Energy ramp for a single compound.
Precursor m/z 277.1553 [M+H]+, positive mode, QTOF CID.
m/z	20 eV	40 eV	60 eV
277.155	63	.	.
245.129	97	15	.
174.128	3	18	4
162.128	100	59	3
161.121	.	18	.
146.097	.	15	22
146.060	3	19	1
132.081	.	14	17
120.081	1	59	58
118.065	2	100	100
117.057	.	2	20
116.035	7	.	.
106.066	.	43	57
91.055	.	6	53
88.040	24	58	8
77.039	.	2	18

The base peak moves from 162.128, C11H16N+, at the lowest energy to 118.065, C8H8N+, at the highest.
Q: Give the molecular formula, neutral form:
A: C15H20N2O3
Q: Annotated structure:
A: COC(=O)NCC(=O)N1CCCC(C)c2ccccc21
